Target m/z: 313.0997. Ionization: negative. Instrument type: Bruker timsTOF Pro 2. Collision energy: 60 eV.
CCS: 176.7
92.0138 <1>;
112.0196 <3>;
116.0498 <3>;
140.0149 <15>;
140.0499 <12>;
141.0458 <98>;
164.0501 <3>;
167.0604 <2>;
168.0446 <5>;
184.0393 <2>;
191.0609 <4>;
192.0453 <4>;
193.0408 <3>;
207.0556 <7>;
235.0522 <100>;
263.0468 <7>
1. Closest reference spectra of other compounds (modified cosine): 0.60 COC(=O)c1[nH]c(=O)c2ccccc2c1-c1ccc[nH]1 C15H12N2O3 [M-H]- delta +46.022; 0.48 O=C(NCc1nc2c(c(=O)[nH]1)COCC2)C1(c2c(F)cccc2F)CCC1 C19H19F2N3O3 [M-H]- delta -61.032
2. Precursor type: [M-H]-
3. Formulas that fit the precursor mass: C17H15FN2O3 (+1.0 ppm), C11H16FN6O2P (+4.3 ppm), C20H14N2O2 (+4.6 ppm); 53 CHNOPSFCl formulas within 10 ppm
4. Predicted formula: C17H15FN2O3
5. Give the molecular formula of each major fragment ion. 263.0468 C15H7N2O3-; 141.0458 C9H5N2-
6. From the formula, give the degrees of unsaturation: 11
7. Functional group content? amide, methoxy, benzene ring, indole, aryl fluoride
8. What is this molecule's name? N-(2-fluoro-4,5-dimethoxyphenyl)-1H-indole-2-carboxamide
9. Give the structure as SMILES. COc1cc(F)c(NC(=O)c2cc3ccccc3[nH]2)cc1OC
